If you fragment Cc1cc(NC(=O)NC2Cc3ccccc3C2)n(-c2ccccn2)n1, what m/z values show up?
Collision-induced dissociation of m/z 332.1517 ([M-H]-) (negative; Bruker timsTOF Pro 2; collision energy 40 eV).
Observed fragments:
93.046 77
117.046 3
122.035 4 C5H4N3O-
142.041 7 C8H4N3-
156.058 4 C9H6N3-
173.084 100 C9H9N4-
CCS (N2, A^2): 189.3
